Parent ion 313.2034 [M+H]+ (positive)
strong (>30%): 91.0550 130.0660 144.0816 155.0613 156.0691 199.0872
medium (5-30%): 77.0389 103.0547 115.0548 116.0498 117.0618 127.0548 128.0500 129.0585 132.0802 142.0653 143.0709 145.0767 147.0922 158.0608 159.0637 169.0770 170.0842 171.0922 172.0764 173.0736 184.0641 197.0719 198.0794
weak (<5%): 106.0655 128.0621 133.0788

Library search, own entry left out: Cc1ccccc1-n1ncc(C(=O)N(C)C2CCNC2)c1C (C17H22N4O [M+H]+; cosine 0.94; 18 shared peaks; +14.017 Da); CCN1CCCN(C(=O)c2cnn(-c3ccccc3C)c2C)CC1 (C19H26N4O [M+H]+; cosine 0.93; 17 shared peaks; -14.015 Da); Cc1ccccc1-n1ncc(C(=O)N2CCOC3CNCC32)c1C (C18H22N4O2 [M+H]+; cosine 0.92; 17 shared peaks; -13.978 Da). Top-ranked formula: C18H24N4O. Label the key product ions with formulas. 199.0872 C12H11N2O+, 198.0794 C12H10N2O+, 184.0641 C11H8N2O+, 171.0922 C11H11N2+, 170.0842 C11H10N2+, 156.0691 C10H8N2+, 155.0613 C10H7N2+, 91.0550 C7H7+. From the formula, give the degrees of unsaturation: 9. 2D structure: Cc1ccccc1-n1ncc(C(=O)N(C)C2CCNCC2)c1C. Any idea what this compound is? N,5-dimethyl-1-(2-methylphenyl)-N-(piperidin-4-yl)-1H-pyrazole-4-carboxamide. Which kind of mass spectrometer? Bruker timsTOF Pro 2. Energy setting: 60 eV.
